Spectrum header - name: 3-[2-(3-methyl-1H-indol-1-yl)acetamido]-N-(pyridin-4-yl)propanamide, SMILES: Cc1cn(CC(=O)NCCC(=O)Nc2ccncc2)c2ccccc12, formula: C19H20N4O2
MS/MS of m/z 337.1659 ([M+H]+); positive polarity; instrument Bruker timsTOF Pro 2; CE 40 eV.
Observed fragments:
mz: [78.034,95.061,96.045,144.081,149.071,172.076,201.103]
height: [36,1000,133,501,210,45,78]
label: ["C5H4N+","C5H7N2+","C5H6NO+","C10H10N+","C8H9N2O+","C11H10NO+","C12H13N2O+"]
Ion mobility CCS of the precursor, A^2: 179.8
